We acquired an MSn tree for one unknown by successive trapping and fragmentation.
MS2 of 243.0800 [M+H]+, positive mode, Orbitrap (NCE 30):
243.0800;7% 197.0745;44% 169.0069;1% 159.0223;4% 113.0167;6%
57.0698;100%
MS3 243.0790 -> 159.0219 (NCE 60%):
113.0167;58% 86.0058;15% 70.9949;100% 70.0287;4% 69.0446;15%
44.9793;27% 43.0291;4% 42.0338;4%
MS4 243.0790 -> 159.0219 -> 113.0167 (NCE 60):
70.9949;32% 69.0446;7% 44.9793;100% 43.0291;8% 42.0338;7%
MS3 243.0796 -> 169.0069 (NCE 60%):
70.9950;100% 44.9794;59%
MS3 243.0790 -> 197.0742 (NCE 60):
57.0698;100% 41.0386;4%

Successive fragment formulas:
C10H15N2O3S+ -(C5H8O)-> C5H7N2O2S+ -(CH2O2)-> C4H5N2S+
C10H15N2O3S+ -(C4H10O)-> C6H5N2O2S+
C10H15N2O3S+ -(CH2O2)-> C9H13N2OS+
formula	C10H14N2O3S
smiles	CC(C)(C)C(=O)Nc1nc(CC(=O)O)cs1
